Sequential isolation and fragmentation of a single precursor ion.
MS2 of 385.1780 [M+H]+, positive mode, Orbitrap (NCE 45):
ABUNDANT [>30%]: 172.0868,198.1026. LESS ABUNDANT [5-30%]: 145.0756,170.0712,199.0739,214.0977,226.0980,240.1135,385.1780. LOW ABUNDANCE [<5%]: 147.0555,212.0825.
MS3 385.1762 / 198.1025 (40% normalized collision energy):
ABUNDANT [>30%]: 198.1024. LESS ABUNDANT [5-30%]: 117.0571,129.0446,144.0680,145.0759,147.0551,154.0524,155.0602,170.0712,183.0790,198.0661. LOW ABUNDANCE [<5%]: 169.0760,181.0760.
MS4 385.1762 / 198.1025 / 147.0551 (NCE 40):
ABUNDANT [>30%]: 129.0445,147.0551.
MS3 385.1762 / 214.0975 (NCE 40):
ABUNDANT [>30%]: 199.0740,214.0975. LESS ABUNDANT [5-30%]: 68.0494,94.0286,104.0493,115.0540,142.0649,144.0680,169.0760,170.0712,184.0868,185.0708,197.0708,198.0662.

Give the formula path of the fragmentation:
C22H21N6O+, minus C10H9N3O gives C12H12N3+
C22H21N6O+, minus C10H9N3 gives C12H12N3O+
- Candidate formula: C22H20N6O
- Best-matching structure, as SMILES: C1CN(c2cnc3ccccc3n2)CCN1c1cc(=O)[nH]nc1-c1ccccc1
